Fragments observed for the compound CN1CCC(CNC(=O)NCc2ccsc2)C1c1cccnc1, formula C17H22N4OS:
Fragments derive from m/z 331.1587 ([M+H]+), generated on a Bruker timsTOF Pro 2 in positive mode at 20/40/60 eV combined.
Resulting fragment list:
m=96.0814;h=22 C6H10N+
m=97.0113;h=17 C5H5S+
m=120.0818;h=26 C8H10N+
m=132.0812;h=12 C9H10N+
m=161.0716;h=17 C9H9N2O+
m=163.1237;h=12 C10H15N2+
m=218.1292;h=100 C12H16N3O+
m=331.1588;h=40 C17H23N4OS+
Collision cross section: 177.2
